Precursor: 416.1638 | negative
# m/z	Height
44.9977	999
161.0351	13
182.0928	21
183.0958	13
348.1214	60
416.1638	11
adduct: [M+HCOO]-
neutral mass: 371.1645
candidate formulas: C15H25F4N3OS (+0.4 ppm), C12H24ClF2N7O2 (+2.1 ppm), C20H22FN3O3 (+2.9 ppm), C10H20F3N9O3 (+4.0 ppm), C12H26FN5O5S (+4.7 ppm); 37 CHNOPSFCl formulas within 5 ppm
formula: C20H22FN3O3
groups: alcohol; secondary amine; benzene ring; aryl fluoride
smiles: CC(C)(NCC(O)Cn1c(-c2ccccc2)noc1=O)c1cccc(F)c1
instrument: Orbitrap ID-X
collision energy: stepped or merged NCE 15/20/60
